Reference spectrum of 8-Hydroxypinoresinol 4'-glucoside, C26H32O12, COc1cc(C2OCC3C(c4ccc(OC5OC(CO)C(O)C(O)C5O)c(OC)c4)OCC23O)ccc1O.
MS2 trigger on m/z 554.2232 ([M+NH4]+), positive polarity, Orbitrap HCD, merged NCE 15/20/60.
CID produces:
103.054 23
131.049 58
137.060 3
153.055 3
163.075 100
203.071 5
221.081 3
233.082 4
